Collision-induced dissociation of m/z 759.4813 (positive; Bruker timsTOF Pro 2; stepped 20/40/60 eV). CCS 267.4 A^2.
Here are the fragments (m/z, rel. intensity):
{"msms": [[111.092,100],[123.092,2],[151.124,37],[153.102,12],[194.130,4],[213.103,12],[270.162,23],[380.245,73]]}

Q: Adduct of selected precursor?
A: [2M+H]+
Q: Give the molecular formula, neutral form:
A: C22H29N5O
Q: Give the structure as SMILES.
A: CCC(NC(=O)N1CCCn2c(cc3ccccc32)C1)c1c(C)nn(C)c1C
